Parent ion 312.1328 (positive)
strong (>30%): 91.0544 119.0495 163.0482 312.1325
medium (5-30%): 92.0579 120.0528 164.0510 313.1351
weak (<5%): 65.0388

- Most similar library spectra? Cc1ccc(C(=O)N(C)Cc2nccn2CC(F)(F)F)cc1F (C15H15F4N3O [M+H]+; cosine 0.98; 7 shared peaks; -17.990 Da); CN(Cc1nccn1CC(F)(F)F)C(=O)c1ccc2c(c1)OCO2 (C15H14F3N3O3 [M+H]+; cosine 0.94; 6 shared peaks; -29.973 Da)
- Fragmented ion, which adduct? [M+H]+
- Monoisotopic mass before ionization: 311.1245
- Formula: C15H16F3N3O
- What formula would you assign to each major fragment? 163.0482 C6H6F3N2+; 119.0495 C8H7O+; 91.0544 C7H7+
- Detected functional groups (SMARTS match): amide, benzene ring, imidazole, trifluoromethyl
- Enter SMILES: c1c(C)cccc1C(=O)N(C)Cc1nccn1CC(F)(F)F
- Instrument: Bruker timsTOF Pro 2
- CE: stepped 20/40/60 eV
- CCS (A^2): 169.2
